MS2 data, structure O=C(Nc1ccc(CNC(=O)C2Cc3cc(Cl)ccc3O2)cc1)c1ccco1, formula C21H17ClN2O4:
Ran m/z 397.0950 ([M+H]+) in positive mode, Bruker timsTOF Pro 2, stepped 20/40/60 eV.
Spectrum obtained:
95.013 (896);
107.049 (286);
188.071 (221);
200.071 (1000)
